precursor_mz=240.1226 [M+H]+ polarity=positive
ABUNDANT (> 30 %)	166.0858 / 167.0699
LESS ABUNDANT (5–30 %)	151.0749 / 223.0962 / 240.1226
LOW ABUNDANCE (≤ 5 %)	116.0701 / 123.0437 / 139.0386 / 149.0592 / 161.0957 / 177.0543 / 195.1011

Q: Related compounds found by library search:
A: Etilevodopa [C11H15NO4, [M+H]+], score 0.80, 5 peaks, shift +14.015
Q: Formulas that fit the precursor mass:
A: C7H18ClN5O2 (+1.8 ppm), C12H17NO4 (-1.8 ppm), C6H18N5O3P (+2.5 ppm), C13H18FNS (+3.9 ppm); 5 CHNOPSFCl formulas within 5 ppm
Q: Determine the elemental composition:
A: C12H17NO4
Q: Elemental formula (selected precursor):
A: C12H18NO4+
Q: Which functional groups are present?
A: ester, phenol, primary amine, benzene ring
Q: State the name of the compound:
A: Methyldopate
Q: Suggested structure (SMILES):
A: c1(O)ccc(CC(C)(N)C(=O)OCC)cc1O
Q: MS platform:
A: Orbitrap ID-X
Q: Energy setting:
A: 20% (normalized)
